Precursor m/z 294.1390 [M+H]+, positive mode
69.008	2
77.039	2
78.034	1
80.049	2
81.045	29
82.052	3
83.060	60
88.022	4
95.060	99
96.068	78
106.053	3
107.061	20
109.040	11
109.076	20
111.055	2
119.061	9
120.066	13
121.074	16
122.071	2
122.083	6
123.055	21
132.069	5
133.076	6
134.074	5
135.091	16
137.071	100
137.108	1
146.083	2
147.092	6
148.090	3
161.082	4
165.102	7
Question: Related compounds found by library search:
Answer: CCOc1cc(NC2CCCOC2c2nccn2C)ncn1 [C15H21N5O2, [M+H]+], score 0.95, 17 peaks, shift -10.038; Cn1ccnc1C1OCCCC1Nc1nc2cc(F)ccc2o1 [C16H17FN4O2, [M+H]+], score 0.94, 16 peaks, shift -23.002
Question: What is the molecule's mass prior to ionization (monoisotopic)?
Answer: 293.1310
Question: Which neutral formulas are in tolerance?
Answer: C10H20FN5O2S (-1.5 ppm), C13H19N5OS (+2.4 ppm), C18H16FN3 (-3.8 ppm), C10H17F2N5O3 (+6.1 ppm), C15H17F2N3O (-7.7 ppm); 22 CHNOPSFCl formulas within 10 ppm
Question: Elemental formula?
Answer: C13H19N5OS
Question: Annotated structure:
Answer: CCc1nsc(NC2CCCOC2c2nccn2C)n1
Question: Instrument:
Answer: Bruker timsTOF Pro 2
Question: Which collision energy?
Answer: 60 eV
Question: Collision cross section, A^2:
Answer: 165.1
